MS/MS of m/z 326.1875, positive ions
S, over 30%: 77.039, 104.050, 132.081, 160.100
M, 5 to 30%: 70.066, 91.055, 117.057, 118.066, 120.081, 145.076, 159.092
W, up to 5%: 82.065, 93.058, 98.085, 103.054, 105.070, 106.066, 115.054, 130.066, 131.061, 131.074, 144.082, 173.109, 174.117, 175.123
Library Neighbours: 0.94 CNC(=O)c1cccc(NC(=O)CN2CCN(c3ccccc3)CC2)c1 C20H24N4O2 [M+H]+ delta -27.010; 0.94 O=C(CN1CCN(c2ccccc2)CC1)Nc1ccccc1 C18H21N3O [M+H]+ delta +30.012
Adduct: [M+H]+
Candidate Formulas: C19H23N3O2 (+3.7 ppm), C11H28ClN7S (-4.1 ppm), C11H27N5O4S (+5.7 ppm); 26 CHNOPSFCl formulas within 10 ppm
Formula: C19H23N3O2
Fragments: 160.100 C10H12N2+, 132.081 C9H10N+, 104.050 C7H6N+, 77.039 C6H5+, 70.066 C4H8N+
Smiles: COc1ccccc1NC(=O)CN1CCN(c2ccccc2)CC1
Instrument: Bruker timsTOF Pro 2
Collision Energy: 60 eV
Ccs: 183.9
